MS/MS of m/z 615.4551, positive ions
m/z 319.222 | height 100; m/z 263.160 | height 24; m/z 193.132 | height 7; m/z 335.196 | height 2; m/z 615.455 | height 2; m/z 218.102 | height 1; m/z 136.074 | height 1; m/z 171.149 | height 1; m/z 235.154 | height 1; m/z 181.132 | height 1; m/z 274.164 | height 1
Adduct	[2M+Na]+
Formula	C14H28N6O
Fragments	319.222 C14H28N6NaO+, 263.160 C10H20N6NaO+, 193.132 C9H18N2NaO+
Smiles	CN(C)CC1(O)CCCN(Cc2nnnn2C(C)(C)C)C1
Name	1-[(1-tert-butyl-1H-1,2,3,4-tetrazol-5-yl)methyl]-3-[(dimethylamino)methyl]piperidin-3-ol
Instrument	Bruker timsTOF Pro 2
Collision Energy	stepped 20/40/60 eV
Ccs	241.1
